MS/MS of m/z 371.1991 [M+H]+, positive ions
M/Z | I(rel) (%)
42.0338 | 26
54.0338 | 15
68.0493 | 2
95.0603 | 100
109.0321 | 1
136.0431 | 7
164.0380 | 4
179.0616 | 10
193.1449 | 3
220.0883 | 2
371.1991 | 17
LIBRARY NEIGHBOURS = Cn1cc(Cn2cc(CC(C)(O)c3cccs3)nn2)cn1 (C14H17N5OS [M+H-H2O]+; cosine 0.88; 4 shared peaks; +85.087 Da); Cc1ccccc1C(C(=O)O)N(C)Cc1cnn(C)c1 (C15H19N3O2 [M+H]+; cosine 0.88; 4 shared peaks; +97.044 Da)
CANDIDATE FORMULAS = C19H23FN6O (+0.2 ppm), C21H26F4O (-0.4 ppm), C16H32F2N2OS2 (-1.6 ppm); 32 CHNOPSFCl formulas within 5 ppm
FORMULA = C19H23FN6O
FRAGMENTS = 179.0616 C9H8FN2O+; 136.0431 C7H5FN2+; 95.0603 C5H7N2+; 54.0338 C3H4N+; 42.0338 C2H4N+
GROUPS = methoxy; tertiary amine; benzene ring; pyrazole; pyrimidine; aryl fluoride
SMILES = COc1ccc2c(N3CCCN(Cc4cnn(C)c4)CC3)ncnc2c1F
INSTRUMENT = Orbitrap ID-X, MSn scans merged into one pseudo-MS2
COLLISION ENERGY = stepped or merged NCE 20/30/40/60
